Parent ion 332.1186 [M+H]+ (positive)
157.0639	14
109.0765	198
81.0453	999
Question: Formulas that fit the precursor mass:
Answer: C15H23ClNO3P (+2.8 ppm), C9H16F3N5O5 (+2.9 ppm), C15H17N5O2S (+3.1 ppm), C12H21N5O2S2 (-7.1 ppm), C17H18ClN3O2 (+7.8 ppm); 60 CHNOPSFCl formulas within 10 ppm
Question: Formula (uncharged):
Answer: C15H17N5O2S
Question: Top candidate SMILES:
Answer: CCn1nccc1CNc1ncnc2ccc(S(C)(=O)=O)cc12
Question: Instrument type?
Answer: Bruker timsTOF Pro 2
Question: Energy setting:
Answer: 60 eV
Question: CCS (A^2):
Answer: 183.6
